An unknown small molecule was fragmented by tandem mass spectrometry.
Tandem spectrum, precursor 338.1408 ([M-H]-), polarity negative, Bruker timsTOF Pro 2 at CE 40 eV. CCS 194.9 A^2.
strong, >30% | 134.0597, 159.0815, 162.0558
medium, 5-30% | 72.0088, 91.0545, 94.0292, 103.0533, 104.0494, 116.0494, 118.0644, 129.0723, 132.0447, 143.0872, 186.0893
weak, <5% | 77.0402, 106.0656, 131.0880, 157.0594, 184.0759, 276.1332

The [M-H]- assignment implies a neutral mass of 338.1408 + 1.0073 = 339.1481 Da.
47 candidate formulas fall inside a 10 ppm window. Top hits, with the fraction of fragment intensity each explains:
C20H21NO4 +3.0 ppm, 95%
C14H22N5O3P +6.0 ppm, 97%
C13H18FN7O3 +7.6 ppm, 97%
Tied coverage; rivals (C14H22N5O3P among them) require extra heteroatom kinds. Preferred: C20H21NO4, +3.0 ppm, RDBE 11.
Fragment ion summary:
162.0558 C9H8NO2-, loss of C11H12O2
159.0815 C11H11O-, loss of C9H9NO3
143.0872 C11H11-, loss of C9H9NO4
134.0597 C8H8NO-, loss of C12H12O3
94.0292 C5H4NO-, loss of C15H16O3
Here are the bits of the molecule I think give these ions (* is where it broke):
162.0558 *C(=O)NCc1ccc(C(*)=O)cc1
159.0815 *C1CCC(Cc2ccccc2)O1
Best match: rac-4-({[(2R,5S)-5-benzyloxolan-2-yl]formamido}methyl)benzoic acid (C20H21NO4), SMILES c1cc(C(=O)O)ccc1CNC(=O)C1CCC(Cc2ccccc2)O1
